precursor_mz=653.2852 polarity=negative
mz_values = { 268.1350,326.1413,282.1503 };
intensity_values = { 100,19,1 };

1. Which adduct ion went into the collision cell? [2M-H]-
2. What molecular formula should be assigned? C19H21NO4
3. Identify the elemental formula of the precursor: C38H41N2O8-
4. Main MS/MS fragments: 326.1413 C19H20NO4-; 268.1350 C17H18NO2-
5. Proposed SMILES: O=C(c1ccc(OCC(=O)O)cc1)N(CC)c1cc(C)cc(C)c1
6. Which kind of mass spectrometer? Bruker timsTOF Pro 2
7. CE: 40 eV
8. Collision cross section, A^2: 247.1
